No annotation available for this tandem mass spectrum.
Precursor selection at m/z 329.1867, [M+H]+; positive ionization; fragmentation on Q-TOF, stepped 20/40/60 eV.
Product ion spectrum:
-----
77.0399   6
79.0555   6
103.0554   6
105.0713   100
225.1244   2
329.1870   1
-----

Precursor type [M+H]+; M(neutral) = 329.1867 - 1.0073 = 328.1794 Da.
Taking C19H24N2O3 from the 37 candidates at 10 ppm (+2.2 ppm error, RDBE 9).
Assign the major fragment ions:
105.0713 C8H9+, loss of C11H16N2O3
103.0554 C8H7+, loss of C11H18N2O3
79.0555 C6H7+, loss of C13H18N2O3
77.0399 C6H5+, loss of C13H20N2O3; phenyl
Bond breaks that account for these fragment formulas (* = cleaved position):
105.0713 *Cc1ccc(C)cc1
103.0554 *Cc1ccc(C)cc1
79.0555 *c1ccc(*)cc1
77.0399 *c1ccc(*)cc1
Answer: C19H24N2O3, c1(C2CCCC2)nc(C(=O)N(CCO)Cc2ccc(C)cc2)co1
Exact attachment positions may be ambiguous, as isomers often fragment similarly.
